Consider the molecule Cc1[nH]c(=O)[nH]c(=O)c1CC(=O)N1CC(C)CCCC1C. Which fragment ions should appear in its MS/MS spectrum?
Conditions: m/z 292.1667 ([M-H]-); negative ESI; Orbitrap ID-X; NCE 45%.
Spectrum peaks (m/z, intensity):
41.9980 999 CNO-
94.0295 23
120.0326 25 C6H4N2O-
122.0240 53 C6H4NO2-
138.0430 55 C6H6N2O2-
165.0298 188 C7H5N2O3-
292.1664 49 C15H22N3O3-
